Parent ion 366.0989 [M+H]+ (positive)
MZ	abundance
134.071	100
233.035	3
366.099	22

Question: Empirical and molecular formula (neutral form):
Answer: C16H14F3N5S
Question: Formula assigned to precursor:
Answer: C16H15F3N5S+
Question: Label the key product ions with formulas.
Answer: 134.071 C7H8N3+
Question: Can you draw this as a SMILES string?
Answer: CN(c1nc2c(C(F)(F)F)cccc2s1)C1CN(c2cnccn2)C1
Question: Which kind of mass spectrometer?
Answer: Orbitrap ID-X
Question: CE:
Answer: 20% (normalized)
